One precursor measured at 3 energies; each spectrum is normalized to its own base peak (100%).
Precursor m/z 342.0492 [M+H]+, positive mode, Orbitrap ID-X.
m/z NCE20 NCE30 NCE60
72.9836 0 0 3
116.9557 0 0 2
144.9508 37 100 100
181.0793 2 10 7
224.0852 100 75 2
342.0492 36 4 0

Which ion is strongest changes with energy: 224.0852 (C10H14N3OS+) at the low end, 144.9508 (C5H2ClOS+) at the high end.
Fragments: 224.0852 C10H14N3OS+; 181.0793 C9H13N2S+; 144.9508 C5H2ClOS+
Formula: C14H16ClN3OS2
Smiles: CCc1nnc(C2CCN(C(=O)c3ccc(Cl)s3)CC2)s1
